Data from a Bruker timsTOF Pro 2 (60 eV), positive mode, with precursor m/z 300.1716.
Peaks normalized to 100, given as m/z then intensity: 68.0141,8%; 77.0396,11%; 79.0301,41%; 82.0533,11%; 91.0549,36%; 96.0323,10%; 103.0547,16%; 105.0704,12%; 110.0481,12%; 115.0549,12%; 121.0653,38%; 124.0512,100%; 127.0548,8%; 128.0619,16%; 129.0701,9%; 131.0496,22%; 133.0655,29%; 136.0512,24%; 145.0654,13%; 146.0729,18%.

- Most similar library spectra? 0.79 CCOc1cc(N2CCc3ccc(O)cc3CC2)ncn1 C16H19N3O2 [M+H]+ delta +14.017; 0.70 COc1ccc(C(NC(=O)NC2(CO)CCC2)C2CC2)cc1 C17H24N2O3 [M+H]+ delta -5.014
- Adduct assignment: [M+H]+
- Neutral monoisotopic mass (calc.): 299.1634
- Top-ranked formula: C17H21N3O2
- Fingerprint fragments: 91.0549 = benzyl/tropylium
- List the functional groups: methoxy; benzene ring; pyrrolidine; pyrimidine
- Structure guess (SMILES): COc1ccc(C2CCN(c3cc(OCC)ncn3)C2)cc1
